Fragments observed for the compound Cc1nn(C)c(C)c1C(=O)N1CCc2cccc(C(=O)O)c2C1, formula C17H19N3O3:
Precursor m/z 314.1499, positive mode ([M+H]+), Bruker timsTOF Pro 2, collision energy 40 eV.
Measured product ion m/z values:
105.071 | 2,
115.055 | 12,
117.071 | 16,
133.066 | 2,
137.072 | 100,
142.066 | 34,
143.062 | 5,
160.077 | 10,
161.060 | 8,
186.056 | 3,
204.066 | 18
